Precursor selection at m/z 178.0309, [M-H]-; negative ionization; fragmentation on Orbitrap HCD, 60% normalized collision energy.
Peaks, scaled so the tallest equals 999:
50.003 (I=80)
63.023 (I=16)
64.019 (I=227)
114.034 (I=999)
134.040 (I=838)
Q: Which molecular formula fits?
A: C9H6FNO2
Q: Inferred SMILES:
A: c1(F)ccc2[nH]c(C(=O)O)cc2c1
Q: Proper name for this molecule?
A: 5-Fluoroindole-2-carboxylic acid
